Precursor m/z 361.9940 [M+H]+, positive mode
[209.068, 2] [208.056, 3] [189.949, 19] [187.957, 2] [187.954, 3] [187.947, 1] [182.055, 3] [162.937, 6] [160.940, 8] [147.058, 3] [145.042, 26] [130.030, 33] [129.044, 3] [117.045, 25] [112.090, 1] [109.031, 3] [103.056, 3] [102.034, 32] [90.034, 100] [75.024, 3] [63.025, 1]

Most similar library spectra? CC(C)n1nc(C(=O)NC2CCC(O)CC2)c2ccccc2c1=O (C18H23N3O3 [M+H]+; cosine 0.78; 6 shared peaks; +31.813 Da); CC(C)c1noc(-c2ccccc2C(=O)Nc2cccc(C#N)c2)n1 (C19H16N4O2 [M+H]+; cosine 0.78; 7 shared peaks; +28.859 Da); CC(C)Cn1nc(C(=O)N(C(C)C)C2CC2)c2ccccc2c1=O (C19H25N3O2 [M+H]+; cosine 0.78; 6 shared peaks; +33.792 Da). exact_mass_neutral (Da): 360.9862. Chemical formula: C15H9BrFN3O2. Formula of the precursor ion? C15H10BrFN3O2+. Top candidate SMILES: O=C(Nc1ccc(Br)cc1F)c1n[nH]c(=O)c2ccccc12. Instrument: Bruker timsTOF Pro 2. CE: 60 eV. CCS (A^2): 171.8.
